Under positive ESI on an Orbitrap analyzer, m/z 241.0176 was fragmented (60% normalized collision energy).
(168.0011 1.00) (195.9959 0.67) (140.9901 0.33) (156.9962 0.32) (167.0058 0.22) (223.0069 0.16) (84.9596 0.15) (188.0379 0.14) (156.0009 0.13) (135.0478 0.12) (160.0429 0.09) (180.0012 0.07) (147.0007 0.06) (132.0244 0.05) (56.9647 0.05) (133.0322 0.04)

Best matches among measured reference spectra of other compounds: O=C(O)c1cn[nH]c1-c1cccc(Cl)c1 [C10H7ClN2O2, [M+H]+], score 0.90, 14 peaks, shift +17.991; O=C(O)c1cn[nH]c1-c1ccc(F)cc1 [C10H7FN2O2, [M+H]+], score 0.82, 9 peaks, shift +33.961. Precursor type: [M+H]+. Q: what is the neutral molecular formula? C10H6ClFN2O2. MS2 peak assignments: 223.0069 C10H5ClFN2O+, 188.0379 C10H5FN2O+, 180.0012 C9H4ClFN+, 160.0429 C9H5FN2+. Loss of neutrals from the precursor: H2O (water) to 223.0069. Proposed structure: OC(=O)c1cn[nH]c1-c1ccc(F)c(Cl)c1. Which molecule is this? 3-(3-chloro-4-fluorophenyl)-1H-pyrazole-4-carboxylic acid.
